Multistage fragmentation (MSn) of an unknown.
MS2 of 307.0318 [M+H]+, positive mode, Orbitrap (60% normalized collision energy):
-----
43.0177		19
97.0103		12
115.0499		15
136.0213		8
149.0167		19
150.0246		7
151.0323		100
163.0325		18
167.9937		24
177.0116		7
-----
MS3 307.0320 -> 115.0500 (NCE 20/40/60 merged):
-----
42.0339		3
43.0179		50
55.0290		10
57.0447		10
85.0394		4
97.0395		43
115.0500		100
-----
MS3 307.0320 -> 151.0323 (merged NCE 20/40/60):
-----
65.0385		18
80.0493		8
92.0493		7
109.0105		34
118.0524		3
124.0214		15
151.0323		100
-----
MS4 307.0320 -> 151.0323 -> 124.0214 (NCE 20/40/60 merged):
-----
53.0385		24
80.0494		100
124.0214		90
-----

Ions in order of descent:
C12H11N4O2S2+ -(C5H4N2O2S)-> C7H7N2S+ -(CHN)-> C6H6NS+
Give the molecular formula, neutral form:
C12H10N4O2S2
Putative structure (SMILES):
n1c(NC(=O)CSc2nnc(C)o2)sc2ccccc12
